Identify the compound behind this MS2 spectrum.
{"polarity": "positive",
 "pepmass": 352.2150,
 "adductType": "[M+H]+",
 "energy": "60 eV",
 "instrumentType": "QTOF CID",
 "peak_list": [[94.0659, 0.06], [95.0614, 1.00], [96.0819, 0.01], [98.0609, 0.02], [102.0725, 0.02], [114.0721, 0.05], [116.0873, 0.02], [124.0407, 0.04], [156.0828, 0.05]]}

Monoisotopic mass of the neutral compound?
351.2071
Give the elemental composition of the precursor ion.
C17H27FN5O2+
Main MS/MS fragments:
156.0828 C8H11FNO+, 124.0407 C6H6NO2+, 114.0721 C6H9FN+
Calculated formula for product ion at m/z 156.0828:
C8H11FNO+
Product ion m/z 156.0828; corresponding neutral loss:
C9H16N4O
Formula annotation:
C17H26FN5O2
How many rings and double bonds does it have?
7
What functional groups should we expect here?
amide; lactam; tertiary amine; pyrrolidine; imidazole
Structure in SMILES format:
CN1CC(C(=O)N(C)CC2CC(F)CN2Cc2nccn2C)CC1=O
